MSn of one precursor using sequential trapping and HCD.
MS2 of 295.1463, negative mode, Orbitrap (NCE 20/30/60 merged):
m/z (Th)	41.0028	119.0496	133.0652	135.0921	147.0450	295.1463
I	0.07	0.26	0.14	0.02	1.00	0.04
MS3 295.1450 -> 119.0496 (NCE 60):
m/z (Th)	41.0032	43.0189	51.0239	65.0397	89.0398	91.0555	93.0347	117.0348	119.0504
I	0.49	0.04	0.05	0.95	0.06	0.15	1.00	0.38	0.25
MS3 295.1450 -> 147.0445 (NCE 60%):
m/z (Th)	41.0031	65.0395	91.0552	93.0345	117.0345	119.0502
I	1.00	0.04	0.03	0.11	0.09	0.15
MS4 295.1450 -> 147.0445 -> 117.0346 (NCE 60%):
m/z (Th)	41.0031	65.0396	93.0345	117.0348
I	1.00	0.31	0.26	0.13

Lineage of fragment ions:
C18H19N2O2- -(C10H12N2O)-> C8H7O-
C18H19N2O2- -(C9H12N2)-> C9H7O2- -(CH2O)-> C8H5O-
Q: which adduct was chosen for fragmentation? [M-H]-. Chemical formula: C18H20N2O2. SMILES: CNCc1cccc(NC(=O)C2COc3ccccc3C2)c1.
